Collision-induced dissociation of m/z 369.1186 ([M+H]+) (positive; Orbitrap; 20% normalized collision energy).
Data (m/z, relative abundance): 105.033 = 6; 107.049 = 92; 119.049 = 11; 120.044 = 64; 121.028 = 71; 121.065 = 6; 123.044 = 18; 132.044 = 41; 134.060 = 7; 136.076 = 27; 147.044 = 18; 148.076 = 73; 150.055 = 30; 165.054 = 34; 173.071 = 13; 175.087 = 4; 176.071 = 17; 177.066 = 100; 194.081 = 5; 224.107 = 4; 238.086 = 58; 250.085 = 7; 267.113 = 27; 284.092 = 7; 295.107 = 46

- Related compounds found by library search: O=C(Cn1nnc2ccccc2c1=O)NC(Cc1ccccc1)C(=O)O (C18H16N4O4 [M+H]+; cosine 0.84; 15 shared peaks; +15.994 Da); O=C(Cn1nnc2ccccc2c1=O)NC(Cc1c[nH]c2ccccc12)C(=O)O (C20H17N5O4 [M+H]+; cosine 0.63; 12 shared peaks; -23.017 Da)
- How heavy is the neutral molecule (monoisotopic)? 368.1121
- Neutral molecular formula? C18H16N4O5
- What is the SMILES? O=C(Cn1nnc2ccccc2c1=O)NC(Cc1ccc(O)cc1)C(=O)O
